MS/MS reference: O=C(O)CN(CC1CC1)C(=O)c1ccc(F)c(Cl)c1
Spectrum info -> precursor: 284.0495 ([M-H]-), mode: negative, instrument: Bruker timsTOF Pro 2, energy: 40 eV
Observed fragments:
116.0504: 91 / 128.9907: 429 <C6H3ClF-> / 149.0277: 999 <C8H4FNO-> / 156.0810: 111 / 162.0364: 54 <C9H5FNO-> / 176.0896: 49 <C11H11FN-> / 182.0618: 29 <C9H9FNO2-> / 182.9894: 528 <C8H3ClFNO-> / 183.0634: 31 / 184.0762: 408 <C12H10NO-> / 185.0046: 44 / 186.0360: 38 <C11H5FNO-> / 187.0452: 32 <C11H6FNO-> / 188.0521: 38 <C11H7FNO-> / 189.0601: 52 <C11H8FNO-> / 202.0680: 69 <C12H9FNO-> / 204.0842: 153 <C12H11FNO-> / 223.0224: 30 <C11H7ClFNO-> / 238.0404: 31 <C12H11ClO3-> / 238.0471: 33 <C12H10ClFNO->
CCS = 164.9
